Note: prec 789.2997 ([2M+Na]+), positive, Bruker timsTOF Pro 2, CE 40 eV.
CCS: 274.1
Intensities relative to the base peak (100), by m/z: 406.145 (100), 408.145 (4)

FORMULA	C22H25NO3S
PRECURSOR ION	C44H50N2NaO6S2+
